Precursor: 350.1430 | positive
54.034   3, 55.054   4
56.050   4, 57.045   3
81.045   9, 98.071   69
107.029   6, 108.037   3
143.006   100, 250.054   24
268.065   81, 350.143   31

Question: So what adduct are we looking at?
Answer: [M+H]+
Question: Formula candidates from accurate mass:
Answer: C18H21ClFN3O (0.0 ppm), C17H21FN3O2P (+0.5 ppm), C19H19N5S (-1.1 ppm), C10H19F4N5O4 (-4.6 ppm), C16H26ClFNO2P (-4.7 ppm); 29 CHNOPSFCl formulas within 5 ppm
Question: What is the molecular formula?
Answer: C18H21ClFN3O
Question: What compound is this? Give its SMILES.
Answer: Cc1cc(NC(=O)Cc2ccc(F)c(Cl)c2)n(C2CCCCC2)n1
Question: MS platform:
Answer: Orbitrap ID-X, MSn scans merged into one pseudo-MS2
Question: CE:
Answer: NCE 15/20/30/40/60 merged
